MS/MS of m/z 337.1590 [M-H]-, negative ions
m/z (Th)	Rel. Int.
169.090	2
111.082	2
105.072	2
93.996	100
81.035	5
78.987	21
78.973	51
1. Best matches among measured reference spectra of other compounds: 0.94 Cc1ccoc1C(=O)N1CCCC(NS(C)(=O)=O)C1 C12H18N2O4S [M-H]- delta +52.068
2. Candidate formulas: C17H26N2O3S (-0.4 ppm), C13H22N8OS (+7.5 ppm), C11H24FN6O3P (+9.2 ppm), C20H22N2O3 (+9.6 ppm); 43 CHNOPSFCl formulas within 10 ppm
3. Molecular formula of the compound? C17H26N2O3S
4. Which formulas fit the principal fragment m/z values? 93.996 CH4NO2S-; 78.987 CH3O2S-; 78.973 HNO2S-
5. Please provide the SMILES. Cc1cccc(C2(CNC(=O)CCNS(C)(=O)=O)CCCC2)c1
6. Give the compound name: 3-methanesulfonamido-N-{[1-(3-methylphenyl)cyclopentyl]methyl}propanamide
7. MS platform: Bruker timsTOF Pro 2
8. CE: 60 eV
9. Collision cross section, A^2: 190.5
